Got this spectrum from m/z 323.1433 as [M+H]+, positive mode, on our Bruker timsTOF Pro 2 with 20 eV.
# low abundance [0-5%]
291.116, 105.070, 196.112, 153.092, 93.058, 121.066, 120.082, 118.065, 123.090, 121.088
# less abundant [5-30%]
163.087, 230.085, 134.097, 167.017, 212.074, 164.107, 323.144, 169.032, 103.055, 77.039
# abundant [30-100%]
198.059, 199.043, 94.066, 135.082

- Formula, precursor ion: C16H23N2O3S+
- Fragment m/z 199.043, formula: C9H11O3S+
- Elemental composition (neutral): C16H22N2O3S
- Anyone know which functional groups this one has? methoxy, nitrile, sulfonamide, benzene ring
- Propose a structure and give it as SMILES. COCCc1ccc(S(=O)(=O)N(C)C(C)(C#N)C2CC2)cc1
